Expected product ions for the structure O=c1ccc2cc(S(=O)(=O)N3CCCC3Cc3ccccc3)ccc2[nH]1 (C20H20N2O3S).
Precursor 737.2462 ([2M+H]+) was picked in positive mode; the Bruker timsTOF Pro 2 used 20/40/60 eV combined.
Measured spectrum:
strong (>30%): 369.1268 [C20H21N2O3S+]
medium (5-30%): 208.0067 [C9H6NO3S+] 160.1127 [C11H14N+]
weak (<5%): 145.1014 [C11H13+]
CCS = 275.1
